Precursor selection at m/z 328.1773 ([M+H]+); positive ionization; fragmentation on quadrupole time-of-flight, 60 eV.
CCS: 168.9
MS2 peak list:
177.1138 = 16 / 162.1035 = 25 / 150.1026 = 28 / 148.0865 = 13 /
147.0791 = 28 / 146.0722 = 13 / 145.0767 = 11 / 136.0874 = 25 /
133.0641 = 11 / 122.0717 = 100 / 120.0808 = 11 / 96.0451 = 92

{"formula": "C17H21N5O2", "smiles": "CC(Oc1cccnc1)C(=O)N1CCCC(c2ccnc(N)n2)C1"}
